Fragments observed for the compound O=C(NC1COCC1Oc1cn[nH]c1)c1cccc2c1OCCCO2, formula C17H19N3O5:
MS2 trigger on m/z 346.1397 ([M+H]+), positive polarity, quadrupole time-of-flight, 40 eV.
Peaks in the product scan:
107.013 [2] [C6H3O2+] / 121.066 [3] [C8H9O+] / 136.016 [7] / 149.024 [19] [C8H5O3+] / 177.056 [100] [C10H9O3+] / 246.113 [6] [C14H16NO3+]
